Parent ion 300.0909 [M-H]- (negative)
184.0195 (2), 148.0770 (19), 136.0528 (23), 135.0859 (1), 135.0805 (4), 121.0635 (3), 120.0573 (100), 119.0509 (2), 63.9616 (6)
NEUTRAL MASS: 301.0984
CANDIDATE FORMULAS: C15H16N3O2P (+0.5 ppm), C13H19NO5S (-0.7 ppm), C9H18F2N3O4P (-7.0 ppm), C9H21ClN3O4P (+7.8 ppm); 37 CHNOPSFCl formulas within 10 ppm
FORMULA: C13H19NO5S
PRECURSOR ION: C13H18NO5S-
FRAGMENTS: 135.0805 C9H11O-, 120.0573 C8H8O-, 63.9616 O2S-
GROUPS: carboxylic acid; methoxy; sulfonamide; benzene ring
SMILES: COc1cc(C)c(S(=O)(=O)N(C)C(C)C(=O)O)cc1C
INSTRUMENT: Bruker timsTOF Pro 2
COLLISION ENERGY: 60 eV
CCS: 181.1
